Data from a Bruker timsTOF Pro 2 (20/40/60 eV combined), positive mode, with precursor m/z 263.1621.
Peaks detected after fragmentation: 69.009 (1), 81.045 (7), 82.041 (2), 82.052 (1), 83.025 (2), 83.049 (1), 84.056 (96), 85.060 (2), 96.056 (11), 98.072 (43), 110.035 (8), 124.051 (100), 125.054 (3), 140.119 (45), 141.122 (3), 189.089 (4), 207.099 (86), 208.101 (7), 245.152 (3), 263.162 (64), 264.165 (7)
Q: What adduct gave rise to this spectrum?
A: [M+H]+
Q: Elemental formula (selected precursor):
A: C12H19N6O+
Q: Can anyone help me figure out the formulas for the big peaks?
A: 207.099 C8H11N6O+, 140.119 C7H14N3+, 124.051 C5H6N3O+, 110.035 C4H4N3O+, 98.072 C4H8N3+, 96.056 C4H6N3+, 84.056 C3H6N3+, 81.045 C4H5N2+
Q: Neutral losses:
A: C4H8 (butene) to 207.099
Q: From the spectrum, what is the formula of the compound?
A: C12H18N6O
Q: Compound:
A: 1-(1-tert-butyl-1H-pyrazol-4-yl)-3-(3-methyl-1H-pyrazol-5-yl)urea
Q: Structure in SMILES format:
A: CC(C)(C)n1cc(NC(=O)Nc2cc(C)n[nH]2)cn1
